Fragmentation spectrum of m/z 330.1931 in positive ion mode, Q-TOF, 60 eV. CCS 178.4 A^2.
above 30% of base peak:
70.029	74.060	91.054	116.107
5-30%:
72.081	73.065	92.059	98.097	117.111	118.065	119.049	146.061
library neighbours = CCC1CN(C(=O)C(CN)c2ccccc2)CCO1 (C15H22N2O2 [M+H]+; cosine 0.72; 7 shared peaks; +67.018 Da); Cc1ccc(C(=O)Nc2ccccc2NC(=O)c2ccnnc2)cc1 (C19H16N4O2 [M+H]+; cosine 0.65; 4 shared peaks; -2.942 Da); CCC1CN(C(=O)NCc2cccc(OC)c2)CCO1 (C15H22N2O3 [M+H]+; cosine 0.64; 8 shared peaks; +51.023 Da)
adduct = [M+H]+
neutral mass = 329.1852
formula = C17H23N5O2
smiles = C1(CC)CN(C(=O)NCc2ccc(Cn3cncn3)cc2)CCO1
name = 2-ethyl-N-({4-[(1H-1,2,4-triazol-1-yl)methyl]phenyl}methyl)morpholine-4-carboxamide
